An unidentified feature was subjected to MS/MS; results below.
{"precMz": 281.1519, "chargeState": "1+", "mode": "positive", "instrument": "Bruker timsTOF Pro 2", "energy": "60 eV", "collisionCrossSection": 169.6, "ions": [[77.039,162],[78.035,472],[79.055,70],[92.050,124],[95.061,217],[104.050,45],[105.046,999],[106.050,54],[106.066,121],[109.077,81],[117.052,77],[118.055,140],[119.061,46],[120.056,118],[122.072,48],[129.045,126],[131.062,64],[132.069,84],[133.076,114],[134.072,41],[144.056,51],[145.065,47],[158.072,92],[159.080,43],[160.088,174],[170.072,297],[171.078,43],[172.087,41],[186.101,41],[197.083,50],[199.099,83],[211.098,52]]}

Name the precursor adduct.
[M+H]+
Exact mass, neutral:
280.1436
Best-matching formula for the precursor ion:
C15H17N6+
Annotate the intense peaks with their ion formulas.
172.087 C10H10N3+, 170.072 C10H8N3+, 158.072 C9H8N3+, 95.061 C5H7N2+, 78.035 C5H4N+
Can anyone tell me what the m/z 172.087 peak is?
C10H10N3+
Product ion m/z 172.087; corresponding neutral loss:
C5H7N3
Formula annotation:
C15H16N6
Ring/double-bond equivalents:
11
Contained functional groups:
aniline nitrogen, pyridine, pyrazole, pyrimidine
What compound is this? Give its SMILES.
c1(-c2ccccn2)nc(C)cc(Nc2cnn(C)c2C)n1
